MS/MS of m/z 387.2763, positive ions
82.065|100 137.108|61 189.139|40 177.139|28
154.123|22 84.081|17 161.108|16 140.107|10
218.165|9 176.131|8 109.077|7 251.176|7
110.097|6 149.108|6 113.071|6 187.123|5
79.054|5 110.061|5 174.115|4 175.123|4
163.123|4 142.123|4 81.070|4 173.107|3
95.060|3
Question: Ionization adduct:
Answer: [M+H]+
Question: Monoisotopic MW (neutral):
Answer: 386.2682
Question: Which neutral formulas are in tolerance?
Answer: C22H34N4O2 (+2.2 ppm), C16H36F2N4O4 (-3.7 ppm), C27H34N2 (-8.2 ppm); 26 CHNOPSFCl formulas within 10 ppm
Question: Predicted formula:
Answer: C22H34N4O2
Question: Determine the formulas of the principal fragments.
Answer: 189.139 C12H17N2+, 177.139 C11H17N2+, 154.123 C9H16NO+, 137.108 C8H13N2+, 82.065 C5H8N+
Question: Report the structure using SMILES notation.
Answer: Cn1c(C2CCCN2CC(=O)N2CCOC3CCCCC32)nc2c1CCCC2
Question: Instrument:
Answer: Bruker timsTOF Pro 2
Question: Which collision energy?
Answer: 60 eV
Question: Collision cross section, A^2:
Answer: 199.9
